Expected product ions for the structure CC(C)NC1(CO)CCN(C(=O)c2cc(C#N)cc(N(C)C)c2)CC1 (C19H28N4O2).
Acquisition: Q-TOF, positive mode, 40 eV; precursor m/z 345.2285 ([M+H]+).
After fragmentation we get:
[
173.072 ... 999
145.077 ... 665
214.098 ... 452
159.092 ... 173
187.087 ... 113
226.098 ... 58
96.081 ... 56
200.082 ... 52
]
Collision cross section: 188.6
